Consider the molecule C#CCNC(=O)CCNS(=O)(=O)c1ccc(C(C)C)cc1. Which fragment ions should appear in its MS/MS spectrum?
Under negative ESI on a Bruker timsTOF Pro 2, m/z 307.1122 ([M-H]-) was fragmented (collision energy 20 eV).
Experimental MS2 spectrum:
[96.045 432 (C5H6NO-), 198.059 124 (C9H12NO2S-), 224.075 999 (C11H14NO2S-), 265.101 48 (C13H17N2O2S-), 307.111 147 (C15H19N2O3S-)]
